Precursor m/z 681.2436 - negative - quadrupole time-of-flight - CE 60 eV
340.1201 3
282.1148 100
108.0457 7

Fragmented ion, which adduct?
[2M-H]-
Deduce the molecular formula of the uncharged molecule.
C19H19NO5
Fragment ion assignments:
282.1148 C17H16NO3-, 108.0457 C6H6NO-
2D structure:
O=C(O)COc1cccc(NC(=O)Cc2ccc3c(c2)CCCO3)c1
